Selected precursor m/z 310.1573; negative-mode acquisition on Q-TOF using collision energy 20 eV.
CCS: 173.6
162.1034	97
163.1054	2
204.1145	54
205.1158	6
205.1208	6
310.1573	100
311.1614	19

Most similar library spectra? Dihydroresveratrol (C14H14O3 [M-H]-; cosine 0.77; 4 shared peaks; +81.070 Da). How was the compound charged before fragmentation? [M-H]-. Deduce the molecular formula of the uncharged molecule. C18H21N3O2. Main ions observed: 204.1145 C11H14N3O-; 162.1034 C9H12N3-. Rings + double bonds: 10. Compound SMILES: C(Cc1ccc(O)cc1)C(=O)N1CCN(c2ccncc2)CC1.
